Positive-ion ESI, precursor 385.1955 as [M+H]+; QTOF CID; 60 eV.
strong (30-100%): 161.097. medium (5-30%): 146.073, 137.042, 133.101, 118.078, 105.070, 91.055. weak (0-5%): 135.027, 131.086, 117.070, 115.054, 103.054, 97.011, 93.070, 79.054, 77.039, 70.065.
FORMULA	C22H28N2O2S
SMILES	C(=O)(NCCC(=O)N1CCCC1c1cccs1)c1ccc(C(C)(C)C)cc1
